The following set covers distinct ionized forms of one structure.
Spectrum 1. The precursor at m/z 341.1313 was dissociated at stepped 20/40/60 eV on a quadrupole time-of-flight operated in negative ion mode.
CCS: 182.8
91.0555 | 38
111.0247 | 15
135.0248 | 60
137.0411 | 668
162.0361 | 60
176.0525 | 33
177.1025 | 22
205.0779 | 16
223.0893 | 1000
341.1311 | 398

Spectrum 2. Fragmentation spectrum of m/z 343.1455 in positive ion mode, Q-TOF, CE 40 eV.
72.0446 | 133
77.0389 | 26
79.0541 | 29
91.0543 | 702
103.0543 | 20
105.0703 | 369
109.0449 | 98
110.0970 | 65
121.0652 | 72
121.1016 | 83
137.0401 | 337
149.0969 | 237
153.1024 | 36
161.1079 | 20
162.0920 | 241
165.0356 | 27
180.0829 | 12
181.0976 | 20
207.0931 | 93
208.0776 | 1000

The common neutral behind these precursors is 342.1386 from 341.1313 as [M-H]-, 342.1382 from 343.1455 as [M+H]+.
{"formula": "C19H19FN2O3", "fragments": "from the [M+H]+ precursor, 208.0776 C11H11FNO2+, 137.0401 C8H6FO+, 105.0703 C8H9+, 91.0543 C7H7+, 72.0446 C3H6NO+", "smiles": "O=C(Cc1ccccc1)NCCNC(=O)C1Cc2cc(F)ccc2O1"}
